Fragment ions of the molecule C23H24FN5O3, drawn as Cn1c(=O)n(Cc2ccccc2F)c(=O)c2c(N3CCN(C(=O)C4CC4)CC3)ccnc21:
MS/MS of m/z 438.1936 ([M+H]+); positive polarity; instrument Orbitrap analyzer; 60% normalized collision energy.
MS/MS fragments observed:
370.1668 116 C22H20N5O+
327.1250 166 C17H16FN4O2+
301.1095 26 C15H14FN4O2+
231.0877 35 C11H11N4O2+
219.1236 94 C11H15N4O+
205.0720 25 C9H9N4O2+
201.1134 39 C11H13N4+
176.0817 102
148.0865 44 C8H10N3+
138.0908 495 C8H12NO+
135.0550 38
112.0752 59 C6H10NO+
109.0443 999 C7H6F+
96.0803 49 C6H10N+
95.0486 46 C6H7O+
70.0647 126 C4H8N+
69.0330 671 C4H5O+
67.0539 50
56.0492 98 C3H6N+
41.0384 38 C3H5+
